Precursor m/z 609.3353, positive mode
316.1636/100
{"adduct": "[2M+Na]+", "formula": "C15H23N3O3", "precursor_ion": "C30H46N6NaO6+", "fragments": "316.1636 C15H23N3NaO3+", "instrument": "Bruker timsTOF Pro 2", "collision_energy": "20 eV", "ccs": "242.6"}
